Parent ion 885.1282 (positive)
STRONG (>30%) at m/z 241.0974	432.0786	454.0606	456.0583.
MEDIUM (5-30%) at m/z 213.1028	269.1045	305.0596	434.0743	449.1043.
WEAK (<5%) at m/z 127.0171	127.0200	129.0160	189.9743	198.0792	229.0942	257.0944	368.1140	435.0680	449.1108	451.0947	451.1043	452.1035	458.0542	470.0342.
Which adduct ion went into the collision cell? [2M+Na]+. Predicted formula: C20H18ClN3O4S. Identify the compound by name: N-{3-[(2-chlorophenyl)sulfamoyl]-4-methylphenyl}-5-cyclopropyl-1,2-oxazole-3-carboxamide. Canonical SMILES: Cc1ccc(NC(=O)c2cc(C3CC3)on2)cc1S(=O)(=O)Nc1ccccc1Cl. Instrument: Bruker timsTOF Pro 2. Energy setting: stepped 20/40/60 eV. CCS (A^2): 289.0.
